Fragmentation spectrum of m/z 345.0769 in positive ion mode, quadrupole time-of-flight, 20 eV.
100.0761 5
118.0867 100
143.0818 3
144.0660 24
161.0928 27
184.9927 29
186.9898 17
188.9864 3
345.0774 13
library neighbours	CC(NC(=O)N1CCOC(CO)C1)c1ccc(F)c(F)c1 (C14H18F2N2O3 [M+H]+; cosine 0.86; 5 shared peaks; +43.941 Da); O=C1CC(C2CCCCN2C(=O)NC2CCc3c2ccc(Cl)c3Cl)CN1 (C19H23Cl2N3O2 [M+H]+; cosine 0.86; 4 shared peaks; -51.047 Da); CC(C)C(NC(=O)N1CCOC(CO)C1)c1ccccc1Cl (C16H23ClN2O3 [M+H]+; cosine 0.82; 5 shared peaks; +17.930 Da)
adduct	[M+H]+
neutral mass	344.0694
candidate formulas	C8H17ClF4N4O2S (-0.2 ppm), C7H17F4N4O3PS (+0.3 ppm), C15H18Cl2N2O3 (+0.5 ppm), C13H19F3O3S2 (-9.1 ppm), C12H22Cl2N2O3S (-9.3 ppm); 116 CHNOPSFCl formulas within 10 ppm
formula	C15H18Cl2N2O3
fragments	184.9927 C9H7Cl2+, 161.0928 C6H13N2O3+, 144.0660 C6H10NO3+, 118.0867 C5H12NO2+, 100.0761 C5H10NO+
diagnostic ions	100.0761 = methylene-morpholinium
smiles	O=C(NC1CCc2c1ccc(Cl)c2Cl)N1CCOC(CO)C1
